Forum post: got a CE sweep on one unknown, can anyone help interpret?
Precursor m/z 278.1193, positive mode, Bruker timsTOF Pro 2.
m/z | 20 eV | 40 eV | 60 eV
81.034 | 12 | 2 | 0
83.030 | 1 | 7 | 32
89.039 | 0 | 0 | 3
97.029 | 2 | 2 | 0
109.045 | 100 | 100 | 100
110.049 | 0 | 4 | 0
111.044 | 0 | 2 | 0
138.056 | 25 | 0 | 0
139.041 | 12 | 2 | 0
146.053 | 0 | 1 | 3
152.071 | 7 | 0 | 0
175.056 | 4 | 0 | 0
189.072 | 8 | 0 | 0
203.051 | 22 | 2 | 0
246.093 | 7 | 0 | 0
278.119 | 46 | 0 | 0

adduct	[M+H]+
fragments	203.051 C12H8FO2+; 139.041 C7H7O3+; 109.045 C7H6F+; 81.034 C5H5O+
formula	C15H16FNO3
smiles	CN(Cc1ccc(F)cc1)C(=O)c1ccc(COC)o1
name	N-[(4-fluorophenyl)methyl]-5-(methoxymethyl)-N-methylfuran-2-carboxamide
